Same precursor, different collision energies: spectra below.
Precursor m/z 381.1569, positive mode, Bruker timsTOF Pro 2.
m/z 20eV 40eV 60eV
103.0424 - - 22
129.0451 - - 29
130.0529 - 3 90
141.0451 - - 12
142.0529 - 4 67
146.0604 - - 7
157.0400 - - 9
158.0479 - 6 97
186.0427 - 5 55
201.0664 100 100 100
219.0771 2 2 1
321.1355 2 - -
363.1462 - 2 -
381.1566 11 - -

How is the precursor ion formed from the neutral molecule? [M+H]+. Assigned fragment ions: 201.0664 C11H9N2O2+, 186.0427 C10H6N2O2+, 158.0479 C9H6N2O+, 142.0529 C9H6N2+, 141.0451 C9H5N2+, 130.0529 C8H6N2+, 129.0451 C8H5N2+, 103.0424 C7H5N+. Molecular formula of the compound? C20H20N4O4. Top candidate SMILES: COC(=O)N(C)c1ccc(NC(=O)c2ccn(-c3cccc(OC)c3)n2)cc1. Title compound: methyl N-{4-[1-(3-methoxyphenyl)-1H-pyrazole-3-amido]phenyl}-N-methylcarbamate.
